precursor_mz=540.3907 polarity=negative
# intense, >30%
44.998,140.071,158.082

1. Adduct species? [M+HCOO]-
2. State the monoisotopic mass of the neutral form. 495.3924
3. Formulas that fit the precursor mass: C29H53NO5 (+0.2 ppm), C30H54FNOS (+3.0 ppm), C22H51ClFN9 (-3.0 ppm); 13 CHNOPSFCl formulas within 5 ppm
4. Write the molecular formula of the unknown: C29H53NO5
5. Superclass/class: Organic acids and derivatives > Carboxylic acids and derivatives > Amino acids, peptides, and analogues
6. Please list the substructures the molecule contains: ester; lactone; long alkyl chain
7. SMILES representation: CCCCCCCCCCCC(CC1OC(=O)C1CCCCCC)OC(=O)C(CC(C)C)NC=O
8. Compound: orlistat
9. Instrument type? Orbitrap ID-X
10. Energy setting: NCE 60
